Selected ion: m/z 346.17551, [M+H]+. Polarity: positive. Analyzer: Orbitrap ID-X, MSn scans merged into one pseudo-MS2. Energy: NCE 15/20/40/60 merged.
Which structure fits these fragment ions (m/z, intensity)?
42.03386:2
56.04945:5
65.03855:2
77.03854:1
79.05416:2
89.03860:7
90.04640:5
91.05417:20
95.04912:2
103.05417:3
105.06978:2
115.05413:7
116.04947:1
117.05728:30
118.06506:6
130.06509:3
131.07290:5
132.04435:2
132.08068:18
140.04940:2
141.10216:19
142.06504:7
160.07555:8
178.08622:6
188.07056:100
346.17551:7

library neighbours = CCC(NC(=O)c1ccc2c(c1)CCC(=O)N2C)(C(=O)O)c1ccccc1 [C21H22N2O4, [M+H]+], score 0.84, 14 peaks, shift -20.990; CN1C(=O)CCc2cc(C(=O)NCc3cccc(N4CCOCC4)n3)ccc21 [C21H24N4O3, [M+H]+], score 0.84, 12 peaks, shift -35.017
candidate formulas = C15H27ClF3NO2 (0.0 ppm), C13H24ClN7O2 (+0.7 ppm), C12H24N7O3P (+1.2 ppm), C18H23N3O4 (-1.8 ppm); 22 CHNOPSFCl formulas within 5 ppm
formula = C18H23N3O4
fragments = 188.07056 C11H10NO2+; 141.10216 C7H13N2O+; 132.08068 C9H10N+; 117.05728 C8H7N+; 91.05417 C7H7+
rdbe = 9
smiles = O=C(C)NCC1CN(C(=O)c2ccc3c(c2)CCC(=O)N3C)CCO1
